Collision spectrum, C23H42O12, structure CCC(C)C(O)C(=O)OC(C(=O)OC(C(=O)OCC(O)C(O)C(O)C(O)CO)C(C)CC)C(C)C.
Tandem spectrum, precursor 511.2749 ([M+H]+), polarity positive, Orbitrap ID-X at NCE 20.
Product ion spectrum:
87.080 351
159.138 882
165.076 231
173.154 289
215.128 999
229.144 291
261.133 299
361.186 334
